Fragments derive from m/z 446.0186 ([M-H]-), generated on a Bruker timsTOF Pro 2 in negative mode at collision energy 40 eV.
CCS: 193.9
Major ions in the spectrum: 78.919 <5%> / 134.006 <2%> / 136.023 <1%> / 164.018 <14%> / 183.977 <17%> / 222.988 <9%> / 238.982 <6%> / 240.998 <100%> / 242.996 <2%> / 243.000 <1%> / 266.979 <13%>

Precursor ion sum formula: C19H17BrN3O3S-
What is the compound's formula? C19H18BrN3O3S
Substructure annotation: amide, lactam, thioether, benzene ring, aryl bromide
What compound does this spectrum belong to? N-{[(4-bromo-2-methylphenyl)carbamoyl]methyl}-2-(3-oxo-3,4-dihydro-2H-1,4-benzothiazin-4-yl)acetamide
Best-matching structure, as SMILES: c1c(Br)ccc(NC(=O)CNC(=O)CN2C(=O)CSc3ccccc32)c1C
